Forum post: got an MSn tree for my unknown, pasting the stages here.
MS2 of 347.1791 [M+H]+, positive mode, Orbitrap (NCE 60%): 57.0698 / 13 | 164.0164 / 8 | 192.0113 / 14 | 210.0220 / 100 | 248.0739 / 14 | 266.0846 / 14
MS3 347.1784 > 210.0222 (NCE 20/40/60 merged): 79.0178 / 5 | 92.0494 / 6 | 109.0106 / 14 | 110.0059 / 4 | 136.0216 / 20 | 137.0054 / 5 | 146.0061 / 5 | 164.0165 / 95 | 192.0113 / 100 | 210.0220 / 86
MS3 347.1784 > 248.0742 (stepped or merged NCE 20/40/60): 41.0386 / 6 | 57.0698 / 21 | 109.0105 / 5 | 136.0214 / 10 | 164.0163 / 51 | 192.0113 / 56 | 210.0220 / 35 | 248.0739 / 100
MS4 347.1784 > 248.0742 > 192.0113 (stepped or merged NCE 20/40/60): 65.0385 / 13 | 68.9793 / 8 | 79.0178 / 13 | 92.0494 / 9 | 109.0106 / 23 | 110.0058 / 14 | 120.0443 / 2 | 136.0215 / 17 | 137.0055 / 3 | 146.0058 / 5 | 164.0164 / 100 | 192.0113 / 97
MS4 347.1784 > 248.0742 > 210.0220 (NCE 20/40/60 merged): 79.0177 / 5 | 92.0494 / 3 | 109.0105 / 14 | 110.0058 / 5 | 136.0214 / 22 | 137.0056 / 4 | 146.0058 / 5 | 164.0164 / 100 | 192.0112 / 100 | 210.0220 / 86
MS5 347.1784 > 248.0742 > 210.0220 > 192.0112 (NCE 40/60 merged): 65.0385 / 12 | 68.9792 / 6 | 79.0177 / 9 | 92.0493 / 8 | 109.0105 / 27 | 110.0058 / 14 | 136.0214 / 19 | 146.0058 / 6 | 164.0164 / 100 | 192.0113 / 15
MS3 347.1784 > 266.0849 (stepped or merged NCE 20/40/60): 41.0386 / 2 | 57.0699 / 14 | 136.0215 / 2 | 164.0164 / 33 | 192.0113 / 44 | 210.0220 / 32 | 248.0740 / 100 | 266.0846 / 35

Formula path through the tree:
C19H27N2O2S+ -(C6H13N)-> C13H14NO2S+ -(C4H8)-> C9H6NO2S+
What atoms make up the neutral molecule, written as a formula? C19H26N2O2S. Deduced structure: C(C(C)C)n1ccc2sc(C)c(C(=O)N3CCCCCC3)c2c1=O. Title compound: 3-(AZEPANE-1-CARBONYL)-2-METHYL-5-(2-METHYLPROPYL)-4H,5H-THIENO[3,2-C]PYRIDIN-4-ONE.
